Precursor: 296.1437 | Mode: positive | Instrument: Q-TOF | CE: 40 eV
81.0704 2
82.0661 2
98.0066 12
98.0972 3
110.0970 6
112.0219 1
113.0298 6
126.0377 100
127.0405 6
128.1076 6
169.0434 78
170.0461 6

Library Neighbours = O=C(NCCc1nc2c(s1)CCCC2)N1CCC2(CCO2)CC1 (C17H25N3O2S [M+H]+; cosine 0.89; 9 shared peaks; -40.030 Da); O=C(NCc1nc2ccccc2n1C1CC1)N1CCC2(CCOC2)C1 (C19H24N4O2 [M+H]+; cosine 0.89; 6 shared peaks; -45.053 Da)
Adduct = [M+H]+
Formula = C14H21N3O2S
Precursor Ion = C14H22N3O2S+
Fragments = 169.0434 C7H9N2OS+, 126.0377 C6H8NS+, 113.0298 C5H7NS+, 110.0970 C7H12N+, 98.0066 C4H4NS+
Name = N-[2-(1,3-thiazol-2-yl)propyl]-1-oxa-7-azaspiro[3.5]nonane-7-carboxamide
Smiles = CC(CNC(=O)N1CCC2(CCO2)CC1)c1nccs1
